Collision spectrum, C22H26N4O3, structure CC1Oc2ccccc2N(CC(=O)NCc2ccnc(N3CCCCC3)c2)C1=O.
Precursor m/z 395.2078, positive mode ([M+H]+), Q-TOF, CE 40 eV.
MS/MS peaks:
[395.209,43] C22H27N4O3+; [204.066,5] C11H10NO3+; [192.150,25] C11H18N3+; [191.142,5]; [190.134,5] C11H16N3+; [176.071,57] C10H10NO2+; [175.123,13] C11H15N2+; [148.076,100] C9H10NO+; [120.045,8] C7H6NO+
CCS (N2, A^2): 195.8
